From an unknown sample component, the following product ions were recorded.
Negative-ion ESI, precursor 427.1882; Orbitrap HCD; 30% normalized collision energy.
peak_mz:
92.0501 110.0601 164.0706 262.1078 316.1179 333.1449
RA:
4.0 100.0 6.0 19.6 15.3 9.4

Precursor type [M-H]-; M(neutral) = 427.1882 + 1.0073 = 428.1955 Da.
Within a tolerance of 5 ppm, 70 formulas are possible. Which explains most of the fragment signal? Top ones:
C18H31F3N2O4S -0.4 ppm, 100%
C14H30F2N8OS2 +0.6 ppm, 100%
C20H29FN2O7 -0.9 ppm, 100%
C24H24N6O2 -1.4 ppm, 100%
Rather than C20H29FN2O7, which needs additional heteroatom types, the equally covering C24H24N6O2 is selected (-1.4 ppm, RDBE 16).
Here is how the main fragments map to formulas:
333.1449 C18H17N6O-, loss of C6H6O
316.1179 C18H14N5O-, loss of C6H9NO
262.1078 C15H12N5-, loss of C9H11NO2
164.0706 C9H10NO2-, loss of C15H13N5
110.0601 C6H8NO-, loss of C18H15N5O
Which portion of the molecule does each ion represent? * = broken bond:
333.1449 *NC(=O)CCc1nnc2c3cc(-c4ccc(C)c(C)c4)nn3ccn12
316.1179 *C(=O)CCc1nnc2c3cc(-c4ccc(C)c(C)c4)nn3ccn12
262.1078 *c1nnc2c3cc(-c4ccc(C)c(C)c4)nn3ccn12
164.0706 *CCC(=O)NCc1ccc(C)o1
Identified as Cc1ccc(CNC(=O)CCc2nnc3c4cc(-c5ccc(C)c(C)c5)nn4ccn23)o1 (molecular formula C24H24N6O2).
